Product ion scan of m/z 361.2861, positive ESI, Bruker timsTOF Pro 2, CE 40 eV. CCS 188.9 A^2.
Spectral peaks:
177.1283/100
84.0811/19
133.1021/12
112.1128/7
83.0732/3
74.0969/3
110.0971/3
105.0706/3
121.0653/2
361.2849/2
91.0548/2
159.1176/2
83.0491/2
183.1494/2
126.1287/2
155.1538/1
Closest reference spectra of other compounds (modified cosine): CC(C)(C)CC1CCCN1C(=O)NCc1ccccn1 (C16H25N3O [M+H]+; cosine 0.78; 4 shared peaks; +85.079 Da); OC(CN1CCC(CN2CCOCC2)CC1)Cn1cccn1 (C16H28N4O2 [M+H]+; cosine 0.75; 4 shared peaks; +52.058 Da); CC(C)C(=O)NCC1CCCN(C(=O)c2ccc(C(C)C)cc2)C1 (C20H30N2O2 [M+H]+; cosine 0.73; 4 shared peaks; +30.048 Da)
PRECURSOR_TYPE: [M+H]+
Which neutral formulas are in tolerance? C19H37FN2O3 (0.0 ppm), C21H41ClO2 (-1.9 ppm), C22H36N2O2 (+3.2 ppm), C15H33FN8O (+7.5 ppm), C20H35F3N2 (+10.0 ppm); 11 CHNOPSFCl formulas within 10 ppm
Suggest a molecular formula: C22H36N2O2
How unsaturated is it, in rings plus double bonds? 6
Proposed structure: CCN(CC)C1CCN(C(=O)C(C)Oc2cccc(C(C)(C)C)c2)CC1
